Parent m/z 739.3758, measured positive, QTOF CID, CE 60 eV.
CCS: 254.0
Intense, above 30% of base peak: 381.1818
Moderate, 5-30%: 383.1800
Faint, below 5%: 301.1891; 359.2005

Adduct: [2M+Na]+
Neutral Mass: 358.1926
Formula: C17H30N2O4S
Smiles: CC1CC(C(=O)N2CCCC(N(C)C(=O)CCCS(C)(=O)=O)C2)C1
